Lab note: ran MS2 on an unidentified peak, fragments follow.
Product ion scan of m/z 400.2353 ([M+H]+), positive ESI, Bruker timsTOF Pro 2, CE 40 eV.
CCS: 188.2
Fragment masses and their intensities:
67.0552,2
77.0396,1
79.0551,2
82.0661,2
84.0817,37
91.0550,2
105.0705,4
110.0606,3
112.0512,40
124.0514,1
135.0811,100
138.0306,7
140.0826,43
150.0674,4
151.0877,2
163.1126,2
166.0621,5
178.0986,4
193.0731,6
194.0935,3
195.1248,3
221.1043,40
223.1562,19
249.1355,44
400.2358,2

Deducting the [M+H]+ adduct from the precursor gives 400.2353 - 1.0073 = 399.2280 Da.
Mass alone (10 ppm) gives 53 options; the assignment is C21H29N5O3, error +2.5 ppm, RDBE 10.
Candidate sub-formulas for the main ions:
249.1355 C12H17N4O2+, loss of C9H13NO
223.1562 C11H19N4O+, loss of C10H11NO2
221.1043 C10H13N4O2+, loss of C11H17NO
178.0986 C9H12N3O+, loss of C12H18N2O2
140.0826 C6H10N3O+, loss of C15H20N2O2
135.0811 C9H11O+, loss of C12H19N5O2
112.0512 C4H6N3O+, loss of C17H24N2O2
105.0705 C8H9+, loss of C13H21N5O3
84.0817 C5H10N+, loss of C16H20N4O3; tetrahydropyridinium (piperidine type)
The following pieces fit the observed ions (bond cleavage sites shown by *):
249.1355 *C(=O)N1CCC(Nc2cc(OCC)ncn2)CC1
223.1562 *N1CCC(Nc2cc(OCC)ncn2)CC1
221.1043 *Oc1cc(NC2CCN(C(*)=O)CC2)ncn1
140.0826 *Nc1cc(OCC)ncn1
Taken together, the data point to O(CC)c1cc(NC2CCN(C(=O)NCc3cc(C)cc(OC)c3)CC2)ncn1 (C21H29N5O3).
